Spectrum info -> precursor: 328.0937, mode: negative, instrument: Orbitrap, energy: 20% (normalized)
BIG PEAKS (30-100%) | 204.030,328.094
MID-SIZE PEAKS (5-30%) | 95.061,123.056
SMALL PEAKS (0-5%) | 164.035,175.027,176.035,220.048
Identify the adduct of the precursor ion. [M-H]-. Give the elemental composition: C16H15N3O5. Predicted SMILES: CC(=NNC(=O)CNC(=O)c1ccc2c(c1)OCO2)c1ccco1.
